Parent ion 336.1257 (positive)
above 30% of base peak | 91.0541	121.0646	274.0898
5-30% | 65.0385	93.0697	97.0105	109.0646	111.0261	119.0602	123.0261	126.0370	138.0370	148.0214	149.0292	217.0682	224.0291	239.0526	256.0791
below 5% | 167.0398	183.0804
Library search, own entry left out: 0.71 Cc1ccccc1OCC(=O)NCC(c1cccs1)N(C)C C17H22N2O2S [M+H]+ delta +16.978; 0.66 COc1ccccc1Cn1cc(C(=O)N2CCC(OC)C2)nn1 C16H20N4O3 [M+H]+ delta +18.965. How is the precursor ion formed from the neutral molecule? [M+H]+. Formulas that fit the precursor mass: C14H19F2NO6 (+1.1 ppm), C17H21NO4S (-2.1 ppm), C8H23FN5O4PS (-2.4 ppm); 31 CHNOPSFCl formulas within 5 ppm. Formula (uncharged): C17H21NO4S. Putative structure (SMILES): Cc1ccccc1OCC(=O)NCC(OCCO)c1ccsc1. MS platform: Orbitrap ID-X, MSn scans merged into one pseudo-MS2. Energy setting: NCE 15/20/40/60 merged.
